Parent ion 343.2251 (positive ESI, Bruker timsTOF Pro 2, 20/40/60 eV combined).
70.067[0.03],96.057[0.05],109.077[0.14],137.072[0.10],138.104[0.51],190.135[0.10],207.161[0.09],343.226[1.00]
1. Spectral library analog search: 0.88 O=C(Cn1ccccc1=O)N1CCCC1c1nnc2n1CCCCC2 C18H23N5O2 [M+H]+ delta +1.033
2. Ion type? [M+H]+
3. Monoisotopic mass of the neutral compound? 342.2168
4. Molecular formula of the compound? C18H26N6O
5. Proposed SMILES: Cc1n[nH]c(C)c1CC(=O)N1CCCC1c1nnc2n1CCCCC2
